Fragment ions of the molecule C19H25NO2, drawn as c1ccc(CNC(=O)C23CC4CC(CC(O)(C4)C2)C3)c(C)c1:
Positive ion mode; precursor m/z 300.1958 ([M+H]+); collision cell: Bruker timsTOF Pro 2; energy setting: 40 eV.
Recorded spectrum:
strong (>30%): 105.0700
medium (5-30%): 151.1121 77.0386
weak (<5%): 79.0544 103.0545 93.0703 178.1230 133.1018
Ion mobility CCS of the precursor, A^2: 175.4
